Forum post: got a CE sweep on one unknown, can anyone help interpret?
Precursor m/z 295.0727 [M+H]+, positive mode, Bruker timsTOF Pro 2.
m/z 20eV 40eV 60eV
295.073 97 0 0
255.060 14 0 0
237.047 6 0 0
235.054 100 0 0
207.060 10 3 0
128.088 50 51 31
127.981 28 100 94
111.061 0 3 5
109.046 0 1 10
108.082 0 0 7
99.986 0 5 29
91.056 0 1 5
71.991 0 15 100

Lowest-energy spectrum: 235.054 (C11H11N2O2S+) on top. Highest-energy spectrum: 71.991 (C2H2NS+) on top.
FORMULA: C11H13F3N2O2S
SMILES: CC1(C)C(C(F)(F)F)CCN1C(=O)c1csc(=O)[nH]1
